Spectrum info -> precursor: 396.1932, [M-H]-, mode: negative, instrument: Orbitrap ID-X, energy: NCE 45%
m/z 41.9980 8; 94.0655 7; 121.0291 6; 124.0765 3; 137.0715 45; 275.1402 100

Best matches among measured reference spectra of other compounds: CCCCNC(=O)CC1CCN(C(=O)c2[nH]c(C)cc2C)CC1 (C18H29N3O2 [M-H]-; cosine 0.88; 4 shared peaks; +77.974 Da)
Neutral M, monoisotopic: 397.2002
Empirical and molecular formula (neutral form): C22H27N3O4
Major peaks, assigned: 275.1402 C15H19N2O3-, 137.0715 C7H9N2O-, 121.0291 C7H5O2-, 94.0655 C6H8N-, 41.9980 CNO-
Structure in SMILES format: Cc1cc(C)c(C(=O)N2CCC(CC(=O)NCc3ccc4c(c3)OCO4)CC2)[nH]1
Q: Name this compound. N-[(2H-1,3-BENZODIOXOL-5-YL)METHYL]-2-[1-(3,5-DIMETHYL-1H-PYRROLE-2-CARBONYL)PIPERIDIN-4-YL]ACETAMIDE
